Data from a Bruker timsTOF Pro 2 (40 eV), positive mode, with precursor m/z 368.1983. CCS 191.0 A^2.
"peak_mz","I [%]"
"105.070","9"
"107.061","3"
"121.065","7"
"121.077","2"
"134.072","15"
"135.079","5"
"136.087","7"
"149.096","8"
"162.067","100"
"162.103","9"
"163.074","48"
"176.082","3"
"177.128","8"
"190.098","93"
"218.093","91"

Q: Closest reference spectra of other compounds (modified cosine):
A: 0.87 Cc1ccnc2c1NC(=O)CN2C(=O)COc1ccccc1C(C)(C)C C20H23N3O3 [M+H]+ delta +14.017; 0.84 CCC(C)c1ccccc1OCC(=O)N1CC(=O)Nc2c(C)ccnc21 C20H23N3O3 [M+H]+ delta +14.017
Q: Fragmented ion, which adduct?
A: [M+H]+
Q: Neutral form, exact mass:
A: 367.1896
Q: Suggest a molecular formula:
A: C21H25N3O3
Q: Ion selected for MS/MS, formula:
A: C21H26N3O3+
Q: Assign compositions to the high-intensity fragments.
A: 218.093 C11H12N3O2+, 190.098 C10H12N3O+, 177.128 C12H17O+, 163.074 C10H11O2+, 162.103 C9H12N3+, 162.067 C8H8N3O+, 134.072 C7H8N3+, 105.070 C8H9+
Q: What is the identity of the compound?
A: 8-methyl-4-{2-[5-methyl-2-(propan-2-yl)phenoxy]propanoyl}-1H,2H,3H,4H-pyrido[2,3-b]pyrazin-2-one
Q: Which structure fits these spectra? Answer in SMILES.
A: Cc1ccc(C(C)C)c(OC(C)C(=O)N2CC(=O)Nc3c(C)ccnc32)c1
